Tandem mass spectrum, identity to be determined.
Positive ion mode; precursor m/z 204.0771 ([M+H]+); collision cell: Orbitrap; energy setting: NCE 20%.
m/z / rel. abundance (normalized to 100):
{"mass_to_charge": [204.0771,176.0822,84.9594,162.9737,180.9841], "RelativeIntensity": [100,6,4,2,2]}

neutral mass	203.0695
precursor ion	C10H10N3O2+
fragments	176.0822 C9H10N3O+
neutral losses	CO (carbon monoxide) to 176.0822
formula	C10H9N3O2
rdbe	8
groups	carboxylic acid, pyridine, pyrazole
smiles	Cn1cc(-c2cncc(C(=O)O)c2)cn1
